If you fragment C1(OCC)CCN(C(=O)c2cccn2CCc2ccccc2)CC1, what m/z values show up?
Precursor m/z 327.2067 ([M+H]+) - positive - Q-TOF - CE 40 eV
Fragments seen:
198.092 100
196.076 8
180.081 38
170.097 77
168.081 29
155.073 5
153.071 7
131.050 75
128.050 5
120.045 7
105.070 90
103.055 18
84.081 4
80.049 14
CCS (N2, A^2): 178.0
